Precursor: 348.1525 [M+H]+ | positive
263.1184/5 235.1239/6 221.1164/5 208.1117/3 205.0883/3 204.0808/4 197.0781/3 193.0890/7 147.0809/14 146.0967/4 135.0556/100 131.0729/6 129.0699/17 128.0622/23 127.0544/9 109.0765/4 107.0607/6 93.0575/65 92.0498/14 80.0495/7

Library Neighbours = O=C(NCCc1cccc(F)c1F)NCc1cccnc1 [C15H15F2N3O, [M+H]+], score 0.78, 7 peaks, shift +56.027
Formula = C18H19F2N3O2
Precursor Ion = C18H20F2N3O2+
Smiles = O=C(NCc1cccnc1)NC1CCCc2cc(OC(F)F)ccc21
Instrument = Bruker timsTOF Pro 2
Collision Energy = 60 eV
Ccs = 171.2
